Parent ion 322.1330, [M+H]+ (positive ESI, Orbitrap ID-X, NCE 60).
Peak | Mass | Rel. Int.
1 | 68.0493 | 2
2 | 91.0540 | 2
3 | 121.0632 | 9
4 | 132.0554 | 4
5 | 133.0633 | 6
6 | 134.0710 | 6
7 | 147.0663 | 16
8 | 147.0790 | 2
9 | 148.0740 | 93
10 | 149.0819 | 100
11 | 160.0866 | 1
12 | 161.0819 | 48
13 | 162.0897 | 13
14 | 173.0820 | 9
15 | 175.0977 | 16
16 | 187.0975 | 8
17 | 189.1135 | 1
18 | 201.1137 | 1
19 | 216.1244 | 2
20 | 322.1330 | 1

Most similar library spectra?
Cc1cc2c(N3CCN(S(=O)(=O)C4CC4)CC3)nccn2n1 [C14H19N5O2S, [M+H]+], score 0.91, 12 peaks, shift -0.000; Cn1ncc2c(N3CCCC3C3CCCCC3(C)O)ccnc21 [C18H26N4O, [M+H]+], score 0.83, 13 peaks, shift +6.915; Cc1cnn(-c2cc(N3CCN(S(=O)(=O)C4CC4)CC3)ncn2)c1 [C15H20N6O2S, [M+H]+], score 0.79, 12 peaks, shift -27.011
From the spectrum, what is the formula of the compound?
C14H19N5O2S
Formula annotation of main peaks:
187.0975 C10H11N4+; 175.0977 C9H11N4+; 173.0820 C9H9N4+; 162.0897 C8H10N4+; 161.0819 C8H9N4+; 149.0819 C7H9N4+; 148.0740 C7H8N4+; 147.0663 C7H7N4+
Elucidated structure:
C1CN(c2ncnc3c2ccn3C)CCN1S(=O)(=O)C1CC1
